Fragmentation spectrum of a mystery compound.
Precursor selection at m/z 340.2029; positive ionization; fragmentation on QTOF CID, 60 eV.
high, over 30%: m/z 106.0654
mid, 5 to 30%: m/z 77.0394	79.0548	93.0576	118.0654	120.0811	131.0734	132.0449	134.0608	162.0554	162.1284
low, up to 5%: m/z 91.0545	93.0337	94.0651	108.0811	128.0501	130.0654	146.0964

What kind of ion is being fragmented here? [M+H]+
Molecular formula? C20H25N3O2
Any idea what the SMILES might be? CC(C)C1CN(C(=O)c2[nH]c(C)c(C(N)=O)c2CC)c2ccccc21
